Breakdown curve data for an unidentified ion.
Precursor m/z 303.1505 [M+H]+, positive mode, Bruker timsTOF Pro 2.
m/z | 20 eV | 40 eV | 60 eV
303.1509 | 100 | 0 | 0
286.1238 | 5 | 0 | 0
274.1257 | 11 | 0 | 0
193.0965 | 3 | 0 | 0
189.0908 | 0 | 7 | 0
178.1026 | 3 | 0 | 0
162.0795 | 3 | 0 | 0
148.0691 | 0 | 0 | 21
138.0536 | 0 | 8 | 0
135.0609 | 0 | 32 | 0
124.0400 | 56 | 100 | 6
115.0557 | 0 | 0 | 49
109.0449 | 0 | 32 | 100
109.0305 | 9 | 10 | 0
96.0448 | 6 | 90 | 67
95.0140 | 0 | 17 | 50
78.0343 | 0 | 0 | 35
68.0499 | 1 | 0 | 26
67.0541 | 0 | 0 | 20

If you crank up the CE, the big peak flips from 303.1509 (C17H20FN2O2+) to 109.0449 (C7H6F+).
fragments: 274.1257 C16H17FNO2+, 148.0691 C10H9F+, 135.0609 C9H8F+, 124.0400 C6H6NO2+, 109.0449 C7H6F+, 109.0305 C6H5O2+, 96.0448 C5H6NO+, 95.0140 C5H3O2+
formula: C17H19FN2O2
smiles: NCc1cc(C(=O)N2CCCC2Cc2cccc(F)c2)co1
